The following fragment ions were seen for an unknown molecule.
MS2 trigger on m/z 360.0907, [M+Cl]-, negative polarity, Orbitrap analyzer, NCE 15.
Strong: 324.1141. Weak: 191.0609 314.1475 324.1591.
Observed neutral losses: ClH (hydrogen chloride) to 324.1141. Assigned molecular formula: C21H15N3O. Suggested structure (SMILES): Cc1ccccc1NC(=O)c1cc(C#N)c2c3ccccc3ccn12.
